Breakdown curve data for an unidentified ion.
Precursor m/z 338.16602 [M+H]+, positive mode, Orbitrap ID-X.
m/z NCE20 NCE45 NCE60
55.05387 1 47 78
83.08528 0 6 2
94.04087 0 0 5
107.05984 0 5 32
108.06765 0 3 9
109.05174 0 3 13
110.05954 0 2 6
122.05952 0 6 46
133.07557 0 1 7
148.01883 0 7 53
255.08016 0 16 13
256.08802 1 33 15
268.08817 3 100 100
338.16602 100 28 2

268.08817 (C15H11FN3O+) becomes the base peak at high energy, while 338.16602 (C20H21FN3O+) holds that role at low energy.
{"fragments": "268.08817 C15H11FN3O+; 256.08802 C14H11FN3O+; 148.01883 C8H3FNO+; 122.05952 C7H8NO+; 107.05984 C6H7N2+; 55.05387 C4H7+", "formula": "C20H20FN3O", "name": "4-cyano-2-fluoro-N-[4-(2-methylpiperidin-1-yl)phenyl]benzamide", "smiles": "CC1CCCCN1c1ccc(NC(=O)c2ccc(C#N)cc2F)cc1"}
